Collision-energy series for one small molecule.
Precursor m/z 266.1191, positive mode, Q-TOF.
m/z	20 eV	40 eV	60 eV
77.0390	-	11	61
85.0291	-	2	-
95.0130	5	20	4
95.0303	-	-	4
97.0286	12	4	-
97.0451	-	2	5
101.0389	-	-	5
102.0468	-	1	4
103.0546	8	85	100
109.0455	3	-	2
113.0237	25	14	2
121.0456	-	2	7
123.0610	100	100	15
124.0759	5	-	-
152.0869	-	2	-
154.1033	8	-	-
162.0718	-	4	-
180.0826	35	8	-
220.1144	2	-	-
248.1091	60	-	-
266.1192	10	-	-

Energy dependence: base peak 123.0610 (C8H8F+) at low CE -> 103.0546 (C8H7+) at high CE.
Adduct	[M+H]+
Fragments	248.1091 C14H15FNO2+; 180.0826 C10H11FNO+; 123.0610 C8H8F+; 113.0237 C5H5O3+; 103.0546 C8H7+; 97.0286 C5H5O2+; 95.0130 C5H3O2+; 77.0390 C6H5+
Formula	C14H16FNO3
Smiles	CN(CCc1ccc(F)cc1)C(=O)C1(C(=O)O)CC1
